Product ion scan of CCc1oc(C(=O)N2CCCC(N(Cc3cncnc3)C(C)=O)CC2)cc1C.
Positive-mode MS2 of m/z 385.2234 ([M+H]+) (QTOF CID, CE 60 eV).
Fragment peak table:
77.038	2	C6H5+
79.054	7	C6H7+
81.070	11	C6H9+
93.045	3	C5H5N2+
122.037	3
137.060	100	C8H9O2+
